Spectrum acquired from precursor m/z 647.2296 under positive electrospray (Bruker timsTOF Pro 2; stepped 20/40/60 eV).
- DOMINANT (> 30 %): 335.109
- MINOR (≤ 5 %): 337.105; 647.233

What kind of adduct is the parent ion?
[2M+Na]+
Elemental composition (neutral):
C14H15F3N4O
Assign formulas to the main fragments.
335.109 C14H15F3N4NaO+
Degree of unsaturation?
8
